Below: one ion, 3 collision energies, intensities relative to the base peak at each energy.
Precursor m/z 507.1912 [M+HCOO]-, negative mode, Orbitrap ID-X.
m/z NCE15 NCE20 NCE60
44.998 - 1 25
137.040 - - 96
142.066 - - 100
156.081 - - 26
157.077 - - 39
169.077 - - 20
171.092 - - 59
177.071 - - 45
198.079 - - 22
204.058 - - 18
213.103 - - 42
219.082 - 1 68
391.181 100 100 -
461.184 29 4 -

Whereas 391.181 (C22H23F4N2-) is the most intense fragment under gentle conditions, 142.066 (C10H8N-) prevails under harsh ones.
{"formula": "C25H26F4N2O2", "class": "Organoheterocyclic compounds > Quinolines and derivatives > Aminoquinolines and derivatives", "smiles": "Cc1ccc2c(NCC(O)(CC(C)(C)c3cc(F)cc4c3OCC4)C(F)(F)F)cccc2n1", "name": "Mapracorat"}
